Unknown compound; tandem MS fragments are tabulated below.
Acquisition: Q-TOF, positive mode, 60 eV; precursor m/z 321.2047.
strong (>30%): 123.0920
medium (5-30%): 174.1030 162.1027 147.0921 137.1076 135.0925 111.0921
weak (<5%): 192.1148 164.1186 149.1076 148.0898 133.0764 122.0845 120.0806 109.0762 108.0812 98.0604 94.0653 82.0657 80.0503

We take [M+H]+, so the intact neutral weighs 321.2047 - 1.0073 = 320.1974 Da.
18 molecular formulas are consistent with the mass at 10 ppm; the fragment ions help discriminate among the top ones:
C12H25FN6O3 +0.6 ppm, 80%
C15H24N6O2 +4.2 ppm, 97%
C10H22F2N10 -7.1 ppm, 82%
C20H24N4 -8.3 ppm, 93%
A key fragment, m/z 192.1148, matches C10H14N3O+ derived from C15H24N6O2 and has no counterpart in C20H24N4.
Top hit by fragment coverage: C15H24N6O2 [+4.2 ppm, RDBE 7]
Observed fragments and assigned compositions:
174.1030 C10H12N3+, loss of C5H13N3O2
162.1027 C9H12N3+, loss of C6H13N3O2
147.0921 C9H11N2+, loss of C6H14N4O2
137.1076 C8H13N2+, loss of C7H12N4O2
135.0925 C8H11N2+, loss of C7H14N4O2
123.0920 C7H11N2+, loss of C8H14N4O2
111.0921 C6H11N2+, loss of C9H14N4O2
Structural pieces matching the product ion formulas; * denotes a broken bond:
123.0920 *C(*)c1c(C)nn(C)c1C
111.0921 *c1c(C)nn(C)c1C
Correct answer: Cc1nn(C)c(C)c1C1OCCC1NCc1nc(N(C)C)no1 with formula C15H24N6O2
